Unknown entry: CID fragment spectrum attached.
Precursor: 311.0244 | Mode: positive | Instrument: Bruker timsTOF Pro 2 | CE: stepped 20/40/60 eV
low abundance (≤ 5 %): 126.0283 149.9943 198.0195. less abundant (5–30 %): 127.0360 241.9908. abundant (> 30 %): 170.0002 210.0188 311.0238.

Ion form [M+H]+; neutral M computed as 311.0244 - 1.0073 = 310.0171.
Entry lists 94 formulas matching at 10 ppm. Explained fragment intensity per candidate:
C11H7FN4O4S -0.3 ppm, 100%
C8H5F3N4O6 +3.2 ppm, 100%
C14H6N4O3S +3.4 ppm, 100%
C12H8F2N4S2 +4.1 ppm, 100%
Both C12H8F2N4S2 and C8H5F3N4O6 account for the product ions equally. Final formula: C12H8F2N4S2 (+4.1 ppm, RDBE 10).
Top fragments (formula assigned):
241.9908 C10H6F2NS2+, loss of C2H3N3
210.0188 C10H6F2NS+, loss of C2H3N3S
Suggested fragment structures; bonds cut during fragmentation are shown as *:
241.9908 *SCc1nc(-c2c(F)cccc2F)cs1
210.0188 *Cc1nc(-c2c(F)cccc2F)cs1
Solution: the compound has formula C12H8F2N4S2 and SMILES S(Cc1nc(-c2c(F)cccc2F)cs1)c1nnc[nH]1.
